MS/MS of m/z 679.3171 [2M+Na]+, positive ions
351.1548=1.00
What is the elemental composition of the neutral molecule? C16H20N6O2. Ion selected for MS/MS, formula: C32H40N12NaO4+. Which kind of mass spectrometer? Bruker timsTOF Pro 2. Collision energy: 20 eV. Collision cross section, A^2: 257.9.
